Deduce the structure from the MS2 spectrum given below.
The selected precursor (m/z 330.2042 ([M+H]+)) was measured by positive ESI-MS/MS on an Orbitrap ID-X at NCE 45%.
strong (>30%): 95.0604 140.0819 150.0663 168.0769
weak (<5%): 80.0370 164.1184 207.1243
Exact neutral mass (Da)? 329.1964
Elemental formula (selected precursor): C16H24N7O+
What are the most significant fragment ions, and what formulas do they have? 207.1243 C10H15N4O+, 164.1184 C9H14N3+, 150.0663 C7H8N3O+, 95.0604 C5H7N2+
Write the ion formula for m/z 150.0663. C7H8N3O+
m/z 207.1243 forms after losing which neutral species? C6H9N3
State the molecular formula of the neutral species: C16H23N7O
What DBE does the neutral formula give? 9
Which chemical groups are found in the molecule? amide, aniline nitrogen, piperidine
Structure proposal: CCn1cnnc1C1CCCN(C(=O)c2cnc(N(C)C)cn2)C1
